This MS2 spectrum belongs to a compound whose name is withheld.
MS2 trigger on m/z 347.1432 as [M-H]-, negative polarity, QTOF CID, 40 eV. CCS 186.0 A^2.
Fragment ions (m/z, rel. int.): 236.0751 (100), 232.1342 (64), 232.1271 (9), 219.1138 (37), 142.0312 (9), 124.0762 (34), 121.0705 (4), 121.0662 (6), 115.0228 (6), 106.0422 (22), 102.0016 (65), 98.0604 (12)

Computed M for [M-H]-: 347.1432 + 1.0073 = 348.1505
Against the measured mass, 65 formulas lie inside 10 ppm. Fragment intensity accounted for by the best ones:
C18H24N2O3S -0.8 ppm, 99%
C15H22F2N2O5 +2.3 ppm, 100%
C11H21FN8O2S +3.6 ppm, 100%
Both C18H24N2O3S and C15H22F2N2O5 annotate the same product ions, yet the formula is C18H24N2O3S (-0.8 ppm, RDBE 8).
Taking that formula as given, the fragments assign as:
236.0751 C12H14NO2S-, loss of C6H9NO
219.1138 C12H15N2O2-, loss of C6H8OS
142.0312 C9H4NO-, loss of C9H19NO2S
124.0762 C7H10NO-, loss of C11H13NO2S
121.0662 C8H9O-, loss of C10H14N2O2S
115.0228 C5H7OS-, loss of C13H16N2O2
106.0422 C7H6O-, loss of C11H17N2O2S
102.0016 C3H4NOS-, loss of C15H19NO2
98.0604 C5H8NO-, loss of C13H15NO2S
Structural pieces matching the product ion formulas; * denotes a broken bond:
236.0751 *SCC(*)C(=O)NCCc1ccc(OC)cc1
121.0662 *Cc1ccc(OC)cc1
106.0422 *c1ccc(OC)cc1
98.0604 *N(*)C(=O)C1CCC1
In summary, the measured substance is O=C(NCCc1ccc(OC)cc1)C1CSCN1C(=O)C1CCC1, of composition C18H24N2O3S.
